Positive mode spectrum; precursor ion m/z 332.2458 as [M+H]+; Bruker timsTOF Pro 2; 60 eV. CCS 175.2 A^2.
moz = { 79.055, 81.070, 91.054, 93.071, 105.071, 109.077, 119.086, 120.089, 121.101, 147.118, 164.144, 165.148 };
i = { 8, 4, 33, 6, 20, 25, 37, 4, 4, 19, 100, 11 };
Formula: C18H29N5O
Smiles: Cn1cc(CCNC(=O)NCC2(N)C3CC4CC(C3)CC2C4)cn1
